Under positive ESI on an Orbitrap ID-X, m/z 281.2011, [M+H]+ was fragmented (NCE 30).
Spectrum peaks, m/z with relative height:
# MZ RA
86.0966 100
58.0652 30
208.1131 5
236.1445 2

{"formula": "C19H24N2", "name": "imipramine", "smiles": "c1cccc2c1N(CCCN(C)C)c1ccccc1CC2"}
